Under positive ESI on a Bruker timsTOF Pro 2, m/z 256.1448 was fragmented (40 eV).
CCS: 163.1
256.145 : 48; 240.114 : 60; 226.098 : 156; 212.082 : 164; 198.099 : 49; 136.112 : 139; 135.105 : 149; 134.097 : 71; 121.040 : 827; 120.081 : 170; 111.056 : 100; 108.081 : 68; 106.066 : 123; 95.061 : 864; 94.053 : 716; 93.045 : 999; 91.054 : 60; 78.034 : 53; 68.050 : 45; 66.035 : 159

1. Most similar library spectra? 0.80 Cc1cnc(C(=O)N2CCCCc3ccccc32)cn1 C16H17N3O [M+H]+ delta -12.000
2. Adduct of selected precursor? [M+H]+
3. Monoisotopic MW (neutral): 255.1372
4. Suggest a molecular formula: C15H17N3O
5. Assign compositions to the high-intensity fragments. 121.040 C6H5N2O+, 120.081 C8H10N+, 95.061 C5H7N2+, 94.053 C5H6N2+, 93.045 C5H5N2+
6. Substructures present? amide, benzene ring
7. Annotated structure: CCc1cc(NC(=O)c2ccnnc2C)ccc1C
8. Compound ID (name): N-(3-ethyl-4-methylphenyl)-3-methylpyridazine-4-carboxamide
